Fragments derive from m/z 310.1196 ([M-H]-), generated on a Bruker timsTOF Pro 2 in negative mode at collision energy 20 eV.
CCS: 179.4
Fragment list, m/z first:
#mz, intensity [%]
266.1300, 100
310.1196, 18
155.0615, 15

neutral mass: 311.1270
candidate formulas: C17H17N3O3 (-0.4 ppm), C10H14FN9O2 (+4.6 ppm), C9H18FN5O6 (+8.9 ppm); 38 CHNOPSFCl formulas within 10 ppm
formula: C17H17N3O3
precursor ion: C17H16N3O3-
fragments: 266.1300 C16H16N3O-, 155.0615 C10H7N2-
neutral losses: CO2 (carbon dioxide) to 266.1300
smiles: O=C(O)C1CCCCN1C(=O)c1cnc(-c2ccccc2)nc1
